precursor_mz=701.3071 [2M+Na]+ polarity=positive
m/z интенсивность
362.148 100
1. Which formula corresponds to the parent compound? C19H21N3O3
2. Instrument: Bruker timsTOF Pro 2
3. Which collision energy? 40 eV
4. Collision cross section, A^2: 251.8
